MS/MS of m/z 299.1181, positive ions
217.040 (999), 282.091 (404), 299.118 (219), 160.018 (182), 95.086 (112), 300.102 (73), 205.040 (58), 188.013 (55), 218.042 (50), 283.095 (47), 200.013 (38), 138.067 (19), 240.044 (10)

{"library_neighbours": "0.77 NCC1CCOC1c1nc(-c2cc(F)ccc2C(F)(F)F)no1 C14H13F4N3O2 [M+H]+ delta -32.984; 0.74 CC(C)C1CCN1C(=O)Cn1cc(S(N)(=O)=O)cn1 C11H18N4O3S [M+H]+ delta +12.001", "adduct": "[M+H]+", "neutral_mass": "298.1100", "formula": "C12H18N4O3S", "groups": "amide, sulfonamide, piperidine, pyrrolidine, pyrazole", "smiles": "CC1(C)C2CN(C(=O)Cn3cc(S(N)(=O)=O)cn3)CC21", "instrument": "Bruker timsTOF Pro 2", "collision_energy": "20 eV", "ccs": "237.3"}
